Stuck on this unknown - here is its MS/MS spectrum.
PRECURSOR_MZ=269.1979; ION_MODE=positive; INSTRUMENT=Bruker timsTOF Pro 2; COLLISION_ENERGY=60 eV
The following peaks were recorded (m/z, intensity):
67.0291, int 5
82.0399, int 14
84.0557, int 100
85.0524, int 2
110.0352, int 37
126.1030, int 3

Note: [M+H]+ assumed; M = 269.1979 - 1.0073 = 268.1906 Da.
How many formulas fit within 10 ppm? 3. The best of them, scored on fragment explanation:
C10H25FN4O3 -1.7 ppm, 0%
C13H24N4O2 +2.6 ppm, 100%
C8H25ClN8 +5.8 ppm, 23%
C13H24N4O2 (+2.6 ppm, RDBE 4) gives the best fit to the product ions.
Observed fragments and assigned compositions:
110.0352 C4H4N3O+, loss of C9H21NO
84.0557 C3H6N3+, loss of C10H19NO2
82.0399 C3H4N3+, loss of C10H21NO2
67.0291 C3H3N2+, loss of C10H22N2O2
Interpreted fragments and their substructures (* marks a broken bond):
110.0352 *C(=O)Nc1ccnn1*
84.0557 *Nc1ccnn1*
82.0399 *Nc1ccnn1*
67.0291 *c1ccnn1*
Solution: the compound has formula C13H24N4O2 and SMILES CCCn1nccc1NC(=O)NC(CO)C(C)(C)C.
